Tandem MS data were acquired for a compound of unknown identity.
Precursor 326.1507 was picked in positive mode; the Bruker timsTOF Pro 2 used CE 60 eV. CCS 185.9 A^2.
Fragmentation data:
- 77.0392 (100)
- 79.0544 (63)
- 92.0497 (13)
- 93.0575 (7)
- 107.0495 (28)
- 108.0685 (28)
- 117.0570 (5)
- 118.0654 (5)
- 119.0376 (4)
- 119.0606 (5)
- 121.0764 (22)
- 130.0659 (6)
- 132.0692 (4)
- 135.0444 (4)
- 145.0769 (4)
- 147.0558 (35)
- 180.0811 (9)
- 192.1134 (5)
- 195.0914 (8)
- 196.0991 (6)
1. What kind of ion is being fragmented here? [M+H]+
2. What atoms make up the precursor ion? C18H20N3O3+
3. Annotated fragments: 147.0558 C8H7N2O+, 108.0685 C6H8N2+, 107.0495 C7H7O+, 79.0544 C6H7+, 77.0392 C6H5+
4. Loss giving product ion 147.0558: C10H13NO2
5. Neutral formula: C18H19N3O3
6. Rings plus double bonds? 11
7. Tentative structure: O=C(Nc1cccc(N2CCCNC2=O)c1)C1CC1c1ccco1
